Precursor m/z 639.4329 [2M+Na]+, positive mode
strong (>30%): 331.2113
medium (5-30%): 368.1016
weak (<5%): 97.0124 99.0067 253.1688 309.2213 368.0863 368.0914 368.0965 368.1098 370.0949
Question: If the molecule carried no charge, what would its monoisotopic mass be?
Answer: 308.2212
Question: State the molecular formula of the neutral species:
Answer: C16H28N4O2
Question: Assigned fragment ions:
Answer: 331.2113 C16H28N4NaO2+
Question: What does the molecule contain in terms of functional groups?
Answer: methoxy; urea; pyrazole
Question: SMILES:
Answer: COC1(C)CCCN(C(=O)Nc2cnn(C(C)(C)C)c2)CC1
Question: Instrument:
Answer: Bruker timsTOF Pro 2
Question: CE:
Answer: 40 eV
Question: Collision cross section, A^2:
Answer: 259.4
